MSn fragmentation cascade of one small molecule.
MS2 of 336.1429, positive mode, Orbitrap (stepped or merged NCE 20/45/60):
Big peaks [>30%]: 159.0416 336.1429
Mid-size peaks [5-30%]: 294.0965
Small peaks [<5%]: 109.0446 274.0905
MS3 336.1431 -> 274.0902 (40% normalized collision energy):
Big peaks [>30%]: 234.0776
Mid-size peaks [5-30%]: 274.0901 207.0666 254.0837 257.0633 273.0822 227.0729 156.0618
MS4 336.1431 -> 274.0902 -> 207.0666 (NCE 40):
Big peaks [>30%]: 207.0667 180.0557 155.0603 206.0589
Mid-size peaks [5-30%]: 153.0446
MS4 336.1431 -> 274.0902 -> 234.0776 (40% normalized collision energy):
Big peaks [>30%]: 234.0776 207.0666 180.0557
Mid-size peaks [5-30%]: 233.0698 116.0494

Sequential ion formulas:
C16H17F3N5+ -(C3H7F)-> C13H10F2N5+ -(CH3F2N)-> C12H7N4+
C16H17F3N5+ -(C3H7F)-> C13H10F2N5+ -(F2H2)-> C13H8N5+
Adduct	[M+H]+
Formula	C16H16F3N5
Smiles	CC(C)n1cnc2c(NCc3cccc(C(F)(F)F)c3)ncnc21
Name	Longdaysin
